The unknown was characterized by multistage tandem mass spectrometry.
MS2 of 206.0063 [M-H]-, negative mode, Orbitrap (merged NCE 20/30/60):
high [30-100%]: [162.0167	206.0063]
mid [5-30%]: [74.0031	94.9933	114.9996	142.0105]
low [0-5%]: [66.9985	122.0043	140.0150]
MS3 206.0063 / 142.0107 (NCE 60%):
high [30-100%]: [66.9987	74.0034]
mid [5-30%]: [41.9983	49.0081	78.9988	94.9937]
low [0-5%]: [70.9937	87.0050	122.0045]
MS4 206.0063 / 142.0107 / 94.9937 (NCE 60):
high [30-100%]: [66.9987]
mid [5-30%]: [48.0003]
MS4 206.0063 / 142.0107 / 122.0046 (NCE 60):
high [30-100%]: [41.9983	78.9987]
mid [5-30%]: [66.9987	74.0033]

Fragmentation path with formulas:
C7H3F3NO3-, minus CHFO2 gives C6H2F2NO-, minus CH2FN gives C5FO-
C7H3F3NO3-, minus CHFO2 gives C6H2F2NO-, minus FH gives C6HFNO-
What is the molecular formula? C7H4F3NO3. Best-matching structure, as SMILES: O=C(O)c1cc(C(F)(F)F)c[nH]c1=O.
